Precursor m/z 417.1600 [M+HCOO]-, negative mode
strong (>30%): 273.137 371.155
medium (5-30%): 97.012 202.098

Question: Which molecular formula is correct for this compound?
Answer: C19H24N4O2S
Question: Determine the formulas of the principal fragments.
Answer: 371.155 C19H23N4O2S-, 273.137 C14H17N4O2-, 202.098 C11H12N3O-, 97.012 C5H5S-
Question: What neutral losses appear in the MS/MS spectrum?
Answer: CH2O2 (formic acid from the adduct) to 371.155
Question: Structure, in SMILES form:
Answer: CCNC(=O)c1ccc(N2CCC(NC(=O)c3ccc(C)s3)CC2)nc1
Question: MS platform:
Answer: Bruker timsTOF Pro 2
Question: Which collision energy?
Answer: stepped 20/40/60 eV
Question: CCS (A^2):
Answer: 203.8
